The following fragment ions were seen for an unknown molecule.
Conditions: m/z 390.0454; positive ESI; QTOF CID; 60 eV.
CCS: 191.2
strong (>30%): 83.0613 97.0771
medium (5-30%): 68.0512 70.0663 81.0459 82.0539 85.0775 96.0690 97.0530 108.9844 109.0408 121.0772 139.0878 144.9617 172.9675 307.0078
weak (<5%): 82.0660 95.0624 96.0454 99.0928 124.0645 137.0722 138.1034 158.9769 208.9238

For [M+H]+ the neutral molecule weighs 390.0454 - 1.0073 = 389.0381.
196 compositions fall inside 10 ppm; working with C15H17Cl2N3O3S (+3.5 ppm; RDBE 8).
Product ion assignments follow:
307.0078 C11H13Cl2N2O2S+, loss of C4H5NO
139.0878 C7H11N2O+, loss of C8H7Cl2NO2S
97.0771 C5H9N2+, loss of C10H9Cl2NO3S
97.0530 C5H7NO+, loss of C10H11Cl2N2O2S
85.0775 C4H9N2+, loss of C11H9Cl2NO3S
83.0613 C4H7N2+, loss of C11H11Cl2NO3S
82.0539 C4H6N2+, loss of C11H12Cl2NO3S
Likely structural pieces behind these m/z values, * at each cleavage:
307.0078 *CN1CCN(S(=O)(=O)c2ccc(Cl)c(Cl)c2)CC1
97.0771 *CN1CCN(*)CC1
97.0530 *Cc1cc(C)on1
85.0775 *N1CCN(*)CC1
Best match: Cc1cc(CN2CCN(S(=O)(=O)c3ccc(Cl)c(Cl)c3)CC2)no1 [C15H17Cl2N3O3S]
